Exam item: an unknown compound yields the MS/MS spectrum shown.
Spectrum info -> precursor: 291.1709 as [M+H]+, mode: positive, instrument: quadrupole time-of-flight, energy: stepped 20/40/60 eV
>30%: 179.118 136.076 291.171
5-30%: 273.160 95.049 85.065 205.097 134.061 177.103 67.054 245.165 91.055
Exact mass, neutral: 290.1630. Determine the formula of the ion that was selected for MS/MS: C16H23N2O3+. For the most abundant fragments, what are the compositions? 273.160 C16H21N2O2+; 179.118 C10H15N2O+; 136.076 C8H10NO+. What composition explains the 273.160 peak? C16H21N2O2+. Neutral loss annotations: H2O (water) to 273.160. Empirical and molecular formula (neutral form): C16H22N2O3. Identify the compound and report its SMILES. O=C(N1CCN(c2cccc(O)c2)CC1)C1(O)CCCC1.
